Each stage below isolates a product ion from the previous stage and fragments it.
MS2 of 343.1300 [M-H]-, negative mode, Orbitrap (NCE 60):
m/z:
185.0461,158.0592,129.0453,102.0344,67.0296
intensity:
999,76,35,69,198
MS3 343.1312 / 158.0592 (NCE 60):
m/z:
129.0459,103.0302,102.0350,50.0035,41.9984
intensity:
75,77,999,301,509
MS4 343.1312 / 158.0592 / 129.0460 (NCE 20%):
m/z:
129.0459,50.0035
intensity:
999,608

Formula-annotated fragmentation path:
C19H15N6O-, minus C11H9N2O gives C8H6N4-, minus HN2 gives C8H5N2-
formula: C19H16N6O
smiles: O=C(Nc1cc(-c2ccncc2)[nH]n1)c1ccc(Cn2cccn2)cc1
